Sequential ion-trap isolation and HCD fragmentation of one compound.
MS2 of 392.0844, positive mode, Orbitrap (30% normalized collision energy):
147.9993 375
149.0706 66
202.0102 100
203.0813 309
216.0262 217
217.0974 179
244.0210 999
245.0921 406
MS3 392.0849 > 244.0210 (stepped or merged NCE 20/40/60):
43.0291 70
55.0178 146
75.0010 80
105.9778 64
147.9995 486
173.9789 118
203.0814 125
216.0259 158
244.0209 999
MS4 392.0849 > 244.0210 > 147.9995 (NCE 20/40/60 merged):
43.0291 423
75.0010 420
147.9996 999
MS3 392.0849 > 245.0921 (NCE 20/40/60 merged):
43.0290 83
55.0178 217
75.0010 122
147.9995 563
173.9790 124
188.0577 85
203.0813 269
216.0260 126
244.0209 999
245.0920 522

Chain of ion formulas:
C16H18N5O3S2+ -(C3H5N3S2)-> C13H13N2O3+
What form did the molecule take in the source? [M+H]+. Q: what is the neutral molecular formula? C16H17N5O3S2. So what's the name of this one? 4-[3-(2-methoxyphenyl)-1,2,4-oxadiazol-5-yl]-N-[5-(methylsulfanyl)-1,3,4-thiadiazol-2-yl]butanamide. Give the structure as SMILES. COc1ccccc1-c1noc(CCCC(=O)Nc2nnc(SC)s2)n1.
